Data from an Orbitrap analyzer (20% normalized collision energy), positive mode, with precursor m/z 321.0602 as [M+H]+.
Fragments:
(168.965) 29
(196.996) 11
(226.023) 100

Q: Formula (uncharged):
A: C15H17BrN2O
Q: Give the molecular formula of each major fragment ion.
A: 226.023 C10H13BrN+; 196.996 C9H10Br+; 168.965 C7H6Br+
Q: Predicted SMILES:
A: CC(CNCc1ccc(Br)cc1)Oc1ccccn1
